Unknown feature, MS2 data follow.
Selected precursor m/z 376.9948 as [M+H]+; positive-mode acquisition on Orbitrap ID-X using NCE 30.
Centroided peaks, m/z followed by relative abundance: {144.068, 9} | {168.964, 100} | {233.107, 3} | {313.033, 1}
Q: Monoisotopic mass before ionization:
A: 375.9881
Q: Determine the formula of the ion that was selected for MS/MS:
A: C16H14BrN2O2S+
Q: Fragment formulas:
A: 168.964 C7H6Br+; 144.068 C9H8N2+
Q: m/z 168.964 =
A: C7H6Br+
Q: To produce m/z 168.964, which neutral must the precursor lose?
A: C9H8N2O2S
Q: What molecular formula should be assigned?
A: C16H13BrN2O2S
Q: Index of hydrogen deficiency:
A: 11
Q: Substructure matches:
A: aniline nitrogen; sulfonamide; benzene ring; pyridine; aryl bromide
Q: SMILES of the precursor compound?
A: O=S(=O)(Cc1ccc(Br)cc1)Nc1cccc2cccnc12
